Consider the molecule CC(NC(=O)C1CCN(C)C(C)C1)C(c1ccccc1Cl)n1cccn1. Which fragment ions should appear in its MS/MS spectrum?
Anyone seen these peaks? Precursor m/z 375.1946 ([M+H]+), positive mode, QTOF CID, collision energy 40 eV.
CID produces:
83.086: 9.5%
112.113: 8.7%
139.123: 2.4%
140.108: 100.0%
168.058: 5.6%
307.158: 2.7%
Collision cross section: 187.5
